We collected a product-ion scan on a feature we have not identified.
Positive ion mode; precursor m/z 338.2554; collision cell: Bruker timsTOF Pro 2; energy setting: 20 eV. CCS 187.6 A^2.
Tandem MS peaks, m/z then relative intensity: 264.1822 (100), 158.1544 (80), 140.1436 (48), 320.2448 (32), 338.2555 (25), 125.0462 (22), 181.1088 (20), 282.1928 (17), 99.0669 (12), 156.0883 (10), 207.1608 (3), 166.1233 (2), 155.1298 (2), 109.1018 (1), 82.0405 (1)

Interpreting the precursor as [M+H]+ gives M = 338.2554 - 1.0073, i.e. 337.2481 Da.
10 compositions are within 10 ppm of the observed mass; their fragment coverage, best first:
C17H31N5O2 +1.0 ppm, 98%
C12H32ClN9 +3.6 ppm, 54%
C14H32FN5O3 -2.4 ppm, 37%
C15H36N3O3P -3.9 ppm, 37%
C14H35N5O2S -9.0 ppm, 37%
Since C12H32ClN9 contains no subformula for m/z 320.2448, and C17H31N5O2 yields C17H30N5O+, the latter is preferred.
C17H31N5O2 is favoured by the fragmentation data (+1.0 ppm; RDBE 5).
Major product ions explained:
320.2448 C17H30N5O+, loss of water (H2O)
264.1822 C13H22N5O+, loss of C4H10O
158.1544 C9H20NO+, loss of C8H12N4O
140.1436 C9H18N+, loss of C8H14N4O2
125.0462 C4H5N4O+, loss of C13H27NO
Fragment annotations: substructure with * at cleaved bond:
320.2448 *C1(CN(C)C(=O)NCc2ncnn2C(C)(C)C)CCCCCC1
264.1822 *n1ncnc1CNC(=O)N(C)CC1(*)CCCCCC1
158.1544 *N(C)CC1(O)CCCCCC1
140.1436 *N(C)CC1(*)CCCCCC1
Final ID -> n1cnc(CNC(=O)N(C)CC2(O)CCCCCC2)n1C(C)(C)C | C17H31N5O2
